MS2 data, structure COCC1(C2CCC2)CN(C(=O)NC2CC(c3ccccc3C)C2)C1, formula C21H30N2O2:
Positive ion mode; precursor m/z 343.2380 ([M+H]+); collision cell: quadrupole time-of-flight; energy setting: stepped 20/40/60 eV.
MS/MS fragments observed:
79.0552|49 (C6H7+)
91.0553|67 (C7H7+)
95.0867|79 (C7H11+)
105.0710|149 (C8H9+)
115.0551|64 (C9H7+)
117.0708|65 (C9H9+)
129.0707|70 (C10H9+)
130.0786|115 (C10H10+)
145.1023|137 (C11H13+)
156.1394|976 (C9H18NO+)
182.1184|53 (C10H16NO2+)
343.2384|1000 (C21H31N2O2+)
